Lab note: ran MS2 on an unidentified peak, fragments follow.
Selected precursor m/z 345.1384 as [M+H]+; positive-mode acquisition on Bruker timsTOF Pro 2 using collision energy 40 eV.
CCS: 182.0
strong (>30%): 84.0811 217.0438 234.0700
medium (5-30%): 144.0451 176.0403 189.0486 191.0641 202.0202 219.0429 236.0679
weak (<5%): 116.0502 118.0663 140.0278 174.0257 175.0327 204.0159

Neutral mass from [M+H]+: 345.1384 - 1.0073 = 344.1311 Da.
Accurate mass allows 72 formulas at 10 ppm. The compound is C17H20N4O2S (+1.2 ppm, 10 rings plus double bonds).
The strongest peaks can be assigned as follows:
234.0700 C11H12N3OS+, loss of C6H9NO
217.0438 C11H9N2OS+, loss of C6H12N2O
202.0202 C10H6N2OS+, loss of C7H15N2O
191.0641 C10H11N2S+, loss of C7H10N2O2
189.0486 C10H9N2S+, loss of C7H12N2O2
176.0403 C9H8N2S+, loss of C8H13N2O2
175.0327 C9H7N2S+, loss of C8H14N2O2
140.0278 C5H6N3S+, loss of C12H15NO2
84.0811 C5H10N+, loss of C12H11N3O2S
Identified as CSc1ncc(C(=O)NC2CCCCNC2=O)n1-c1ccccc1 (molecular formula C17H20N4O2S).
